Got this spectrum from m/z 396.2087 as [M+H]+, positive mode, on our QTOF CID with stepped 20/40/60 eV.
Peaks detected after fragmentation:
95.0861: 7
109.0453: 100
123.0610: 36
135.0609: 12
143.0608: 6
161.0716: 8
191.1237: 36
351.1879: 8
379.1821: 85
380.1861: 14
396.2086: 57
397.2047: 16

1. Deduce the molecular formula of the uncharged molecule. C23H26FN3O2
2. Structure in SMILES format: NC(=O)N1CCc2ccc(NC(=O)C3(Cc4cccc(F)c4)CCCCC3)cc21
